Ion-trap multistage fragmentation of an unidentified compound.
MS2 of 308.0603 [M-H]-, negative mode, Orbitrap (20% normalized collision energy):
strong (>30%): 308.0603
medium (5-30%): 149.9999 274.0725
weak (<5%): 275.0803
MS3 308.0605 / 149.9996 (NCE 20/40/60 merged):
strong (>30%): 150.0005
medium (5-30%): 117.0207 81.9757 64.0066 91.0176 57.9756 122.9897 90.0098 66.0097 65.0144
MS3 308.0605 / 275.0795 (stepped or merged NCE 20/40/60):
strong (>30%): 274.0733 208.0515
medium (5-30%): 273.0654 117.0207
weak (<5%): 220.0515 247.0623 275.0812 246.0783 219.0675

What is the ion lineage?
C15H10N5OS-, minus C10H8NO gives C5H2N4S-
C15H10N5OS-, minus HS gives C15H9N5O-
- Neutral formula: C15H11N5OS
- Give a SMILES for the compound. Oc1cc(CSc2ncnc3nc[nH]c23)c2ccccc2n1
